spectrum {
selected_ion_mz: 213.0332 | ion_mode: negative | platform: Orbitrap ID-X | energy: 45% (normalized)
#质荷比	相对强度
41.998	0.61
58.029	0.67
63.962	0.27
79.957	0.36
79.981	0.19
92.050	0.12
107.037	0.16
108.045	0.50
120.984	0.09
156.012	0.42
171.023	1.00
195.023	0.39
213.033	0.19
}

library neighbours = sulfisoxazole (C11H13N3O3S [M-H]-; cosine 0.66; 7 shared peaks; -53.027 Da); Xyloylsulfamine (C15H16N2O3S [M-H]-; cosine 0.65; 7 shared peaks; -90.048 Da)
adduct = [M-H]-
candidate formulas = C9H3FN6 (+0.7 ppm), C6H12F2N2S2 (-2.4 ppm), C8H10N2O3S (-3.4 ppm), C9H11O4P (+4.6 ppm), C8H13ClF2S (+4.8 ppm); 11 CHNOPSFCl formulas within 5 ppm
formula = C8H10N2O3S
fragments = 171.023 C6H7N2O2S-; 58.029 C2H4NO-; 41.998 CNO-
neutral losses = C2H2O (ketene) to 171.023
class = Benzenoids > Benzene and substituted derivatives > Benzenesulfonamides
smiles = CC(=O)NS(=O)(=O)c1ccc(N)cc1
name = sulfacetamide
